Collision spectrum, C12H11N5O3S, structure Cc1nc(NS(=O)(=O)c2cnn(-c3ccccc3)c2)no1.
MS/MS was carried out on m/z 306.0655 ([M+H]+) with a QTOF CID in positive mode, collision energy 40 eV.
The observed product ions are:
198.0785 / 4; 192.0353 / 6; 158.0717 / 4; 144.0690 / 100; 143.0613 / 36; 131.0610 / 7; 117.0577 / 17; 116.0525 / 13; 115.0550 / 37; 104.0503 / 59; 91.0425 / 4; 89.0390 / 4; 77.0388 / 17
